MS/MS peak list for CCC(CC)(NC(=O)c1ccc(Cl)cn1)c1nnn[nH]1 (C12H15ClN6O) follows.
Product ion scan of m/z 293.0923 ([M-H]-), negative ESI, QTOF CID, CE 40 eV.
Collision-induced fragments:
109.077=100 137.083=48[C6H9N4-]
155.002=73[C6H4ClN2O-]
